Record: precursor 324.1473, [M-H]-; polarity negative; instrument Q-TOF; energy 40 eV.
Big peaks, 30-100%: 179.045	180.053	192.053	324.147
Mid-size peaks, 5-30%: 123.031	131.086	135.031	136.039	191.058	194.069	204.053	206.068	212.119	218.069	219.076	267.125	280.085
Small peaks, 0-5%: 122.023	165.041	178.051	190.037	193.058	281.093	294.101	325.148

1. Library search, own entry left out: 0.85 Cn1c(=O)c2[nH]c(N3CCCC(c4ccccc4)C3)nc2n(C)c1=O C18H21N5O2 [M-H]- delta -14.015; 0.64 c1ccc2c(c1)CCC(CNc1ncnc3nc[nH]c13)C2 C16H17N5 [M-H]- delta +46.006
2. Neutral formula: C17H19N5O2
3. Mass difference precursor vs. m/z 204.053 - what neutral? C9H12
4. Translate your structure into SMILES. Cn1c(=O)[nH]c2nc(N3CCCC(c4ccccc4)C3)[nH]c2c1=O
5. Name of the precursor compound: 1-methyl-8-(3-phenylpiperidin-1-yl)-2,3,6,7-tetrahydro-1H-purine-2,6-dione
